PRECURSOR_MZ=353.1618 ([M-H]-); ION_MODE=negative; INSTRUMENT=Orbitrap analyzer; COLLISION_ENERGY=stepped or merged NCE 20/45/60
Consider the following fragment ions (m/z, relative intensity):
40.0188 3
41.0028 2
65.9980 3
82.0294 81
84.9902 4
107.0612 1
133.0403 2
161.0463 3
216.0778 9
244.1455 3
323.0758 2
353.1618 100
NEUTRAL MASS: 354.1692
PRECURSOR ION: C19H21N4O3-
FRAGMENTS: 216.0778 C11H10N3O2-, 82.0294 C4H4NO-
FORMULA: C19H22N4O3
RDBE: 11
GROUPS: amide; secondary amine; benzene ring; piperidine
SMILES: Cc1oncc1C(=O)Nc1ccc(NC(=O)C2CC23CCNCC3)cc1
